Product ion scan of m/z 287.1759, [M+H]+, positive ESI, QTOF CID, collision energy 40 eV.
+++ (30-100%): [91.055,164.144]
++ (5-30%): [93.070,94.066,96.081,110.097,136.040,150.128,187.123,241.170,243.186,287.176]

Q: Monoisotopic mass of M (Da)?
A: 286.1681
Q: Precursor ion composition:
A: C17H23N2O2+
Q: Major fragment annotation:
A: 164.144 C11H18N+, 136.040 C7H6NO2+, 91.055 C7H7+
Q: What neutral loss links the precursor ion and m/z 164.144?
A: C6H5NO2
Q: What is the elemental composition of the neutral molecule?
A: C17H22N2O2
Q: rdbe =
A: 8
Q: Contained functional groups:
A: carboxylic acid; tertiary amine; pyridine; piperidine
Q: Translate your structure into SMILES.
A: O=C(O)c1cccnc1CN1CCCC2(CC=CCC2)C1
